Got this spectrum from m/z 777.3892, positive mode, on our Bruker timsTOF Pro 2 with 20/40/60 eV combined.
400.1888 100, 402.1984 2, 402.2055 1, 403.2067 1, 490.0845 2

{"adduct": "[2M+Na]+", "neutral_mass": "377.1991", "formula": "C24H27NO3", "precursor_ion": "C48H54N2NaO6+", "fragments": "400.1888 C24H27NNaO3+"}
